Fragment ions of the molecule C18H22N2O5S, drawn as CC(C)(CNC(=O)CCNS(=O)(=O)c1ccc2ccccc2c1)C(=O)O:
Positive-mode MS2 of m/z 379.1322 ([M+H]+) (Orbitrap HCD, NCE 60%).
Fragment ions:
strong (>30%): 72.081 [C4H10N+] 145.065 155.060 191.016 [C10H7O2S+]
medium (5-30%): 55.054 [C4H7+] 127.054 [C10H7+] 147.026 [C9H7S+] 175.021 [C10H7OS+]
weak (<5%): 96.081 [C6H10N+] 103.054
